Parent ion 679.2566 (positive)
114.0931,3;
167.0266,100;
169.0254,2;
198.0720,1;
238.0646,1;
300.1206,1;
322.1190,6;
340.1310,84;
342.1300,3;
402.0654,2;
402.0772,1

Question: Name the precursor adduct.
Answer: [2M+H]+
Question: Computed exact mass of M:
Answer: 339.1237
Question: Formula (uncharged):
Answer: C17H22ClNO4
Question: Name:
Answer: 3-[1-(2-chloro-4,5-dimethylphenyl)-N-(oxan-4-yl)formamido]propanoic acid
Question: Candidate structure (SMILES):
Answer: Cc1cc(Cl)c(C(=O)N(CCC(=O)O)C2CCOCC2)cc1C
Question: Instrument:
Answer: Bruker timsTOF Pro 2
Question: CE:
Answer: 20/40/60 eV combined
Question: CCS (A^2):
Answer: 245.6
